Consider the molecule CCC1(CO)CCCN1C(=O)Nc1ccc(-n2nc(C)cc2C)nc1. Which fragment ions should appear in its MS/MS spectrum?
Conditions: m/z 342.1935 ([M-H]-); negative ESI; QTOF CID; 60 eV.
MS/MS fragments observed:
m/z	80.0494	107.0483	118.0403	131.0486	132.0565	146.0719	157.0518	172.0751	187.0990
relative abundance	3	26	5	17	52	16	17	100	25
label	C5H6N-	C7H7O-	C6H4N3-	-	C7H6N3-	C8H8N3-	-	-	C10H11N4-
Ion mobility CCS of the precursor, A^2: 192.9
